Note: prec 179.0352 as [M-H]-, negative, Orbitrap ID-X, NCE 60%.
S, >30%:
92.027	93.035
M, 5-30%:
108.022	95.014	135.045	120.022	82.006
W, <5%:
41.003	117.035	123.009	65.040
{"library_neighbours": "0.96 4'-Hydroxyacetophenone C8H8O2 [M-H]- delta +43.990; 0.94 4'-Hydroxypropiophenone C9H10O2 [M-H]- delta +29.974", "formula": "C9H8O4", "precursor_ion": "C9H7O4-", "class": "Carbonyl compounds", "smiles": "CC(=O)c1ccc(O)c(C(=O)O)c1", "name": "5-Acetylsalicylic acid"}
